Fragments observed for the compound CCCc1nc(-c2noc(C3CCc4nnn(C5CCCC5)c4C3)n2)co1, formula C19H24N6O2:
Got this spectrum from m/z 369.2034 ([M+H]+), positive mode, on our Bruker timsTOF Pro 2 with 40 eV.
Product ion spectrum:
67.0545 <139> <C5H7+> / 77.0386 <105> / 83.0242 <115> <C3H3N2O+> / 94.0655 <999> <C6H8N+> / 109.0761 <57> / 121.0768 <74> <C7H9N2+> / 122.0607 <172> / 122.0720 <245> <C6H8N3+> / 133.0765 <67> <C8H9N2+> / 136.0145 <65> <C5H2N3O2+> / 137.0713 <272> / 150.0664 <76> <C7H8N3O+> / 152.0826 <658> <C7H10N3O+> / 160.0872 <67> <C9H10N3+> / 176.0822 <58> <C9H10N3O+> / 178.0615 <148> <C8H8N3O2+>
